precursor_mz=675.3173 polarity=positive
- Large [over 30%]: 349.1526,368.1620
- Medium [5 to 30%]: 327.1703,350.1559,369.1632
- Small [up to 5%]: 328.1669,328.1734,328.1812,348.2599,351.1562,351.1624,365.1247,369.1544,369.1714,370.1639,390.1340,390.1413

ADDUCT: [2M+Na]+
NEUTRAL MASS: 326.1630
FORMULA: C19H22N2O3
PRECURSOR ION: C38H44N4NaO6+
INSTRUMENT: Bruker timsTOF Pro 2
COLLISION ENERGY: 20 eV
CCS: 269.3
